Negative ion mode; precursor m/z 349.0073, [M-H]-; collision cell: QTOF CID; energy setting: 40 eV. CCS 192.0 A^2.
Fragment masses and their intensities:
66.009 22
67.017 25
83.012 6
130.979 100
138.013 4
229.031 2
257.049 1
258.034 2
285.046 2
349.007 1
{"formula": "C13H10N4O4S2", "groups": "benzene ring; thiazole", "smiles": "O=S(=O)(Cc1csc(-c2ccc3c(c2)OCO3)n1)c1nnc[nH]1"}
